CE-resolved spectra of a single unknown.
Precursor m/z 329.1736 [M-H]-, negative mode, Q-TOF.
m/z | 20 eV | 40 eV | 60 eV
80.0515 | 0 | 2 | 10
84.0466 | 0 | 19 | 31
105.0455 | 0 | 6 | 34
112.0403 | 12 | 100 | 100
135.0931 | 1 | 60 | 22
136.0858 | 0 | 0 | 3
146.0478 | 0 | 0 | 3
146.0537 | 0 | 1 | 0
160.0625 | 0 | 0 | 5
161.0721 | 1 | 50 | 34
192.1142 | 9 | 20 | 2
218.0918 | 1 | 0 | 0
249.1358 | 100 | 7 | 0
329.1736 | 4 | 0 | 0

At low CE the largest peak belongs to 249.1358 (C12H17N4O2-); by high CE, 112.0403 (C5H6NO2-) is largest.
fragments	249.1358 C12H17N4O2-; 192.1142 C10H14N3O-; 161.0721 C9H9N2O-; 135.0931 C8H11N2-; 112.0403 C5H6NO2-; 105.0455 C6H5N2-; 84.0466 C4H6NO-
formula	C16H22N6O2
smiles	Cc1c(C2C(C(=O)N(C)Cc3ncc[nH]3)CC(=O)N2C)cnn1C
